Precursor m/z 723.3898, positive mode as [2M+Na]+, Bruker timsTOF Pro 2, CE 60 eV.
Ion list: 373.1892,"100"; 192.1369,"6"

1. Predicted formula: C19H27FN2O3
2. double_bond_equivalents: 7
3. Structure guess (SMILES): O=C(NCc1ccc(CO)c(F)c1)N1CCC(C2CCCCO2)CC1
4. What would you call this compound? N-{[3-fluoro-4-(hydroxymethyl)phenyl]methyl}-4-(oxan-2-yl)piperidine-1-carboxamide
